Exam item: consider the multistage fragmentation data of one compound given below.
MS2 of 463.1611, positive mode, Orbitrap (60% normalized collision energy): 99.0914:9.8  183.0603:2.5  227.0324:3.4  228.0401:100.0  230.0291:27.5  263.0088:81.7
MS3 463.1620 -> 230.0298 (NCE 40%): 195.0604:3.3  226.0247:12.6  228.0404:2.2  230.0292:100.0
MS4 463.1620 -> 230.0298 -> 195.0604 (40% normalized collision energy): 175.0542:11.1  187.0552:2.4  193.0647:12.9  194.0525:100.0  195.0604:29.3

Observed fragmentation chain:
C24H29ClFN2O2S+ -(C10H21N2O2S)-> C14H8ClF+ -(Cl)-> C14H8F+
{"adduct": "[M+H]+", "formula": "C24H28ClFN2O2S", "smiles": "Fc1ccc2c(c1)Sc1ccc(Cl)cc1CC2N1CCN(CCC2OCCCO2)CC1"}
